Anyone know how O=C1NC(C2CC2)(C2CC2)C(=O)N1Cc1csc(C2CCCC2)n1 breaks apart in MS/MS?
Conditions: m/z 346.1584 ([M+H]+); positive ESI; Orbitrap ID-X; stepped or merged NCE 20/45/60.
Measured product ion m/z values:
strong (>30%): 166.069 346.158 70.995
medium (5-30%): 96.081 44.979
weak (<5%): 98.006 122.096 110.096 209.075 69.070 132.081
